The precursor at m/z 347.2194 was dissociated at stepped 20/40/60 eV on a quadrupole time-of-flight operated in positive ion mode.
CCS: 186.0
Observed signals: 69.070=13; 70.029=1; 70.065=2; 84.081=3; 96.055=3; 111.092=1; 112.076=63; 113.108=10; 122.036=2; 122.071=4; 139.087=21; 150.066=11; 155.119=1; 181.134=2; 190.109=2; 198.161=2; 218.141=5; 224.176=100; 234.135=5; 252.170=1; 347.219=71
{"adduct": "[M+H]+", "fragments": "234.135 C11H16N5O+, 224.176 C12H22N3O+, 218.141 C11H16N5+, 150.066 C7H8N3O+, 139.087 C7H11N2O+, 113.108 C6H13N2+, 112.076 C6H10NO+, 69.070 C5H9+", "formula": "C17H26N6O2", "smiles": "CC(C(=O)Nc1ncccn1)N1CCN(C(=O)N2CCCCC2)CC1"}
